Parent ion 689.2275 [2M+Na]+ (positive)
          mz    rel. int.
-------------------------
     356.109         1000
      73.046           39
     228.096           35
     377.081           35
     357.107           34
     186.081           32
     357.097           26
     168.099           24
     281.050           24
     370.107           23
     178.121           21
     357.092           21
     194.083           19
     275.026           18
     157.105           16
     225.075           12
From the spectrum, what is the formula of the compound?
C15H18F3NO4
In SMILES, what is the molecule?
O=C(Cc1ccc(OC(F)(F)F)cc1)NCC1(O)CCOCC1
Give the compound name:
N-[(4-hydroxyoxan-4-yl)methyl]-2-[4-(trifluoromethoxy)phenyl]acetamide
Which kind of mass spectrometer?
Bruker timsTOF Pro 2
Energy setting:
60 eV
Collision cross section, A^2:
248.6
